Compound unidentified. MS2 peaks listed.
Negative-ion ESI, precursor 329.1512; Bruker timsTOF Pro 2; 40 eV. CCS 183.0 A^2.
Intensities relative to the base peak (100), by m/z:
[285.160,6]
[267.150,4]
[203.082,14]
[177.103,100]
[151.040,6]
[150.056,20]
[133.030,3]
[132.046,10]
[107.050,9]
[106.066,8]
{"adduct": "[M-H]-", "formula": "C18H22N2O4", "smiles": "CCNC(=O)c1ccc(C)c(NC(=O)C2CC=CCC2C(=O)O)c1", "name": "6-{[5-(ethylcarbamoyl)-2-methylphenyl]carbamoyl}cyclohex-3-ene-1-carboxylic acid"}
